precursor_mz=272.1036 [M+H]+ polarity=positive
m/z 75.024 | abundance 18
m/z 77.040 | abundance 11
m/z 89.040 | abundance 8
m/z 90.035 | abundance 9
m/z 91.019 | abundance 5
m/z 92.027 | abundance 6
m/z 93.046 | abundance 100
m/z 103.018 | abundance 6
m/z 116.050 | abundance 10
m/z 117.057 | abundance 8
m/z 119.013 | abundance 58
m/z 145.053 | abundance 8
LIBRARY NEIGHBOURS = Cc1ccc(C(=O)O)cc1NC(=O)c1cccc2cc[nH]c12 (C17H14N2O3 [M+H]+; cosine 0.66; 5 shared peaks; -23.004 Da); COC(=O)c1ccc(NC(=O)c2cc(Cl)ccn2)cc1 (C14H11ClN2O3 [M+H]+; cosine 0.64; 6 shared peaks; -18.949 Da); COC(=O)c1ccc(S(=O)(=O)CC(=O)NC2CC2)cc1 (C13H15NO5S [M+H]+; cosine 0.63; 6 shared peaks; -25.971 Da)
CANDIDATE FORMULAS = C14H13N3O3 (+2.3 ppm), C9H14ClN7O (+5.5 ppm), C8H14N7O2P (+6.1 ppm); 25 CHNOPSFCl formulas within 10 ppm
FORMULA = C14H13N3O3
PRECURSOR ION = C14H14N3O3+
FRAGMENTS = 119.013 C7H3O2+; 93.046 C5H5N2+; 75.024 C6H3+
DIAGNOSTIC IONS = 77.040 = phenyl
SMILES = COC(=O)c1cccc(NC(=O)c2ccnc(C)n2)c1
INSTRUMENT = Bruker timsTOF Pro 2
COLLISION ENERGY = 60 eV
CCS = 167.4
